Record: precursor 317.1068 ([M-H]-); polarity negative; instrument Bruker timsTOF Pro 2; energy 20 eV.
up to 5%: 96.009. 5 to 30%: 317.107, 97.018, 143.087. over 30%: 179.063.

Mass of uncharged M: 318.1135
Calculated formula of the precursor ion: C17H18ClN2O2-
Main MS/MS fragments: 179.063 C11H12Cl-, 143.087 C11H11-
State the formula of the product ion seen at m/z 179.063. C11H12Cl-
Assign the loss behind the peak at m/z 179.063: C6H6N2O2
State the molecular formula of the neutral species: C17H19ClN2O2
RDB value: 9
Key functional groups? amide, benzene ring, aryl chloride
Structure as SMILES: Cc1cc(CNC(=O)C2(c3ccc(Cl)cc3)CCCC2)on1
